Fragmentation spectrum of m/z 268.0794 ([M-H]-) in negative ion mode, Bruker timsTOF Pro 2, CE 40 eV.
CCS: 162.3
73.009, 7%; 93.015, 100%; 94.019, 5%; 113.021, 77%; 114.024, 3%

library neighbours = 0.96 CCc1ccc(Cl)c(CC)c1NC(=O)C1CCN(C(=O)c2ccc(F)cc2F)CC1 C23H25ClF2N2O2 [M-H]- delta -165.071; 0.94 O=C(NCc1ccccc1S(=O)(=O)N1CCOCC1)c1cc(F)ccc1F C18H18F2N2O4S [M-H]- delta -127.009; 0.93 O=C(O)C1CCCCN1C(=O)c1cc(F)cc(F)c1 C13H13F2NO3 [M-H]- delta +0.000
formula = C13H13F2NO3
smiles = CC1C(C(=O)O)CCN1C(=O)c1c(F)cccc1F
name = 1-(2,6-difluorobenzoyl)-2-methylpyrrolidine-3-carboxylic acid
